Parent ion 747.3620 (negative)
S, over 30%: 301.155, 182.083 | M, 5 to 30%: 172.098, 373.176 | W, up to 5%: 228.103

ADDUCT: [2M-H]-
NEUTRAL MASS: 374.1842
FORMULA: C20H26N2O5
FRAGMENTS: 301.155 C17H21N2O3-, 182.083 C9H12NO3-, 172.098 C8H14NO3-
GROUPS: carboxylic acid; amide; lactam; benzene ring
SMILES: O=C(O)CCN(C(=O)C1CC(=O)N(Cc2ccccc2)C1)C1CCOCC1
INSTRUMENT: Bruker timsTOF Pro 2
COLLISION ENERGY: 60 eV
CCS: 267.8
